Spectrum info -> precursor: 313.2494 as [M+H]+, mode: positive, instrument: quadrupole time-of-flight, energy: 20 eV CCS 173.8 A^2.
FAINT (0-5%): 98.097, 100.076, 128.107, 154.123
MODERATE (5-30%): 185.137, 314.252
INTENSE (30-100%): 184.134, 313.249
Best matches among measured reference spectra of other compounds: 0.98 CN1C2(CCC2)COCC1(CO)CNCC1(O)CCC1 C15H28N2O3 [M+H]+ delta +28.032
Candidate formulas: C17H32N2O3 (+2.7 ppm), C15H29FN6 (-5.3 ppm), C17H32F4 (-6.1 ppm), C12H30F2N6O (-8.9 ppm); 5 CHNOPSFCl formulas within 10 ppm
Formula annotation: C17H32N2O3
Assigned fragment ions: 184.134 C10H18NO2+
Substructure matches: alcohol, methoxy, secondary amine, tertiary amine, morpholine
Identify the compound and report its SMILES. COC1(C(C)NCC2(CO)COCC3(CCC3)N2C)CCC1
